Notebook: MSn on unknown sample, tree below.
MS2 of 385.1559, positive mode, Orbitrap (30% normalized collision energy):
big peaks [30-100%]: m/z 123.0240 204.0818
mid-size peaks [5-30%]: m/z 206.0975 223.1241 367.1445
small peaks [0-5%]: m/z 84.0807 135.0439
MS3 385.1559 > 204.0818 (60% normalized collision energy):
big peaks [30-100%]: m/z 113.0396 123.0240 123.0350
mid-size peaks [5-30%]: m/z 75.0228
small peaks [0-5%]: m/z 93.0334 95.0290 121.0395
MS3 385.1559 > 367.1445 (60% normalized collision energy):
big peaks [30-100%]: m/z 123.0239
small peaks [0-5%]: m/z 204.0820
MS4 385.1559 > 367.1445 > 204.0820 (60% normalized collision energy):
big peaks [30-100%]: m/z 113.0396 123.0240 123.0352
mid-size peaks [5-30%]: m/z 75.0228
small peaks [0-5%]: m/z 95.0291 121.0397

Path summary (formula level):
C21H22FN2O4+ -(C9H11NO3)-> C12H11FNO+
C21H22FN2O4+ -(H2O)-> C21H20FN2O3+ -(C9H9NO2)-> C12H11FNO+
adduct: [M+H]+
formula: C21H21FN2O4
smiles: O=C(Cc1cccc(C(=O)O)c1)NC1CCN(C(=O)c2ccccc2F)CC1
